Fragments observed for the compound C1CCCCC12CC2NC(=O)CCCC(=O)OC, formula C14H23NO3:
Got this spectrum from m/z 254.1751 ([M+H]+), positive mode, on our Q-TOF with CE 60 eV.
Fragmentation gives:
data <- data.frame(mz = c(67.055, 77.039, 79.055, 81.071, 86.061, 91.055, 94.078, 101.060, 105.070, 107.086, 109.102, 126.129),
  intensity = c(0.37, 0.21, 0.66, 1.00, 0.60, 0.34, 0.05, 0.82, 0.06, 0.16, 0.70, 0.24),
  annotation = c("C5H7+", "C6H5+", "C6H7+", "C6H9+", "C4H8NO+", "C7H7+", "C7H10+", "C5H9O2+", "C8H9+", "C8H11+", "C8H13+", "C8H16N+"))
CCS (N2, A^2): 159.8
